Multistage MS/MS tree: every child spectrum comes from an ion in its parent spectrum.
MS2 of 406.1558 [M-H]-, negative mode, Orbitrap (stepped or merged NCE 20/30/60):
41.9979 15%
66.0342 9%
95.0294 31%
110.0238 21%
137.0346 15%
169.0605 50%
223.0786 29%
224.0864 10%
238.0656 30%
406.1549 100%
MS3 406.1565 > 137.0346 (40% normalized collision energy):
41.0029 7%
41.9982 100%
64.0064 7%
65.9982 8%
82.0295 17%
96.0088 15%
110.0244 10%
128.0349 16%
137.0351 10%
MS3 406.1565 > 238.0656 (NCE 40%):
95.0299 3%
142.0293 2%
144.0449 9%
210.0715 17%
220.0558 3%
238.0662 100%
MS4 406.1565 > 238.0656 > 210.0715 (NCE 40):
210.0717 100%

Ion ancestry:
C23H21FN3O3- -(C17H16FNO)-> C6H5N2O2-
- Which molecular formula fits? C23H22FN3O3
- Give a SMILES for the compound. COc1cc(CCC(=O)NCC(c2ccc(F)cc2)c2c[nH]c3ccccc23)on1
